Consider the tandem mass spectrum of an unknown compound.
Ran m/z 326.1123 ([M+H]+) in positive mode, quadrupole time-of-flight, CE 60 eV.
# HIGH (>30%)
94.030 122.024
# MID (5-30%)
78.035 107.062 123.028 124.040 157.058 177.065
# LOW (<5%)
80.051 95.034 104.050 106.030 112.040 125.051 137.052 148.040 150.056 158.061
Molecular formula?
C15H14F3N3O2
Please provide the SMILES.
C(=O)(c1cccnc1OCC)N(CC(F)(F)F)c1ccccn1
